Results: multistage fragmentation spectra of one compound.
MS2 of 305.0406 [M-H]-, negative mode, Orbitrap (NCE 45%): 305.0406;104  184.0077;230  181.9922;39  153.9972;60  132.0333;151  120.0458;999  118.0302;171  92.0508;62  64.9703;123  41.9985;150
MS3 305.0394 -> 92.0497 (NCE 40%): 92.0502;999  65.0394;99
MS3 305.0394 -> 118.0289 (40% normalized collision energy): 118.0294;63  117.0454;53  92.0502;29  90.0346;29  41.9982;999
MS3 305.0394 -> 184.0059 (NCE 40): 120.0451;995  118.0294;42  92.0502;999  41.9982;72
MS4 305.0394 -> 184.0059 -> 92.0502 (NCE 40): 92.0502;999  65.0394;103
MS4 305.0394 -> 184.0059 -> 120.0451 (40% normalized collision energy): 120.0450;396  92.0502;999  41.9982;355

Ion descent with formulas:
C14H10FN2O3S- -(C8H4FNO3S)-> C6H6N-
C14H10FN2O3S- -(C7H6FNO2S)-> C7H4NO-
C14H10FN2O3S- -(C7H4FN)-> C7H6NO3S- -(CO3S)-> C6H6N-
C14H10FN2O3S- -(C7H4FN)-> C7H6NO3S- -(O2S)-> C7H6NO-
1. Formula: C14H11FN2O3S
2. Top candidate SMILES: O=C1Nc2ccccc2S(=O)(=O)N1Cc1ccc(F)cc1
